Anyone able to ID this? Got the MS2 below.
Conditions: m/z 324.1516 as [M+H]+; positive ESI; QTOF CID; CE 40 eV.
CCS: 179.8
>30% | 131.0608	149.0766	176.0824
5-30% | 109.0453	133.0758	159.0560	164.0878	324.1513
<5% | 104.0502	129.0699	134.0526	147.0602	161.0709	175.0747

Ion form [M+H]+; neutral M computed as 324.1516 - 1.0073 = 323.1443.
My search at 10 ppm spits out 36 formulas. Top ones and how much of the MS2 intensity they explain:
C16H19F2N3O2 -0.6 ppm, 100%
C19H18FN3O +2.9 ppm, 100%
C11H17N9O3 -3.4 ppm, 92%
C16H22FN3OS -7.5 ppm, 100%
Tied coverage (C19H18FN3O / C16H19F2N3O2). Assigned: C19H18FN3O | +2.9 ppm | RDBE 12
Fragment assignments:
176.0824 C9H10N3O+, loss of C10H9F
159.0560 C9H7N2O+, loss of C10H12FN
149.0766 C10H10F+, loss of C9H9N3O
131.0608 C8H7N2+, loss of C11H12FNO
109.0453 C7H6F+, loss of C12H13N3O; fluorobenzyl
Verdict: N-[(1S)-7-fluoro-1,2,3,4-tetrahydronaphthalen-1-yl]-2-{1H-pyrrolo[2,3-b]pyridin-3-yl}acetamide, formula C19H18FN3O, SMILES n1cccc2c(CC(=O)NC3CCCc4ccc(F)cc43)c[nH]c12.
